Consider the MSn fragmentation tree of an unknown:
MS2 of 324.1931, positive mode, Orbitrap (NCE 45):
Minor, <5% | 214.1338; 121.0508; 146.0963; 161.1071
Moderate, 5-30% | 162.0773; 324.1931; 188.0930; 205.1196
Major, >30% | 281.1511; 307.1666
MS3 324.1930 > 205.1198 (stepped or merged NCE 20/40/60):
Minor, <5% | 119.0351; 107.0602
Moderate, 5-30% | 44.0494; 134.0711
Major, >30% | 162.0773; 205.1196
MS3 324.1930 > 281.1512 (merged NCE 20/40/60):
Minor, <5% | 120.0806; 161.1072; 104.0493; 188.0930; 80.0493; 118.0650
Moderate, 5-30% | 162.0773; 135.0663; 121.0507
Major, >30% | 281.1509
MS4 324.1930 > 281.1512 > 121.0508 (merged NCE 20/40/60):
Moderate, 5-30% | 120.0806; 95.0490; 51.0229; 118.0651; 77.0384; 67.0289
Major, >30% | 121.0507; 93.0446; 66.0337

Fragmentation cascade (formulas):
C17H22N7+ -(C8H9N)-> C9H13N6+
C17H22N7+ -(C2H5N)-> C15H17N6+ -(C10H12N2)-> C5H5N4+
Note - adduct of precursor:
[M+H]+
Suggest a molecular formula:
C17H21N7
Structure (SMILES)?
NCCn1ncc2c(N3CCN(c4ccccc4)CC3)ncnc21
